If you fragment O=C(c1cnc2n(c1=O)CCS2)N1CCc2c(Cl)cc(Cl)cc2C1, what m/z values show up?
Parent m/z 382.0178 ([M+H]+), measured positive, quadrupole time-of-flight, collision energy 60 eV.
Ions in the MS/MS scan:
{"data": [[86.0068, 23], [113.0177, 60, "C4H5N2S+"], [181.0074, 100, "C7H5N2O2S+"]]}
Ion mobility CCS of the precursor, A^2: 185.8
